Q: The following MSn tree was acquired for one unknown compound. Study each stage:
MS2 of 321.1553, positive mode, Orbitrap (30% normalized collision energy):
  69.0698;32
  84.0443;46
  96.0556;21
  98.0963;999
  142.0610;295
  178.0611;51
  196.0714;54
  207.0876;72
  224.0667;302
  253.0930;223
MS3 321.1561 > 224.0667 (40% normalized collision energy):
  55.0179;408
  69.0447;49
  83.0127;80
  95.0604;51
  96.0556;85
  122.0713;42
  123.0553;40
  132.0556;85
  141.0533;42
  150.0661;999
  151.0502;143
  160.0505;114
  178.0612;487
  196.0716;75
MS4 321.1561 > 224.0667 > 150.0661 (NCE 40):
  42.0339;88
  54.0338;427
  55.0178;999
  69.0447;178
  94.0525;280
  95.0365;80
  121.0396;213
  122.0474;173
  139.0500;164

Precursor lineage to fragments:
C15H21N4O4+ -(C6H11N)-> C9H10N3O4+ -(C2H2O3)-> C7H8N3O+
1. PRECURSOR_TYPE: [M+H]+
2. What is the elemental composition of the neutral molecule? C15H20N4O4
3. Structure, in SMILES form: O=C(O)Cn1cc(NC(=O)C2CC(=O)N(C3CCCC3)C2)cn1
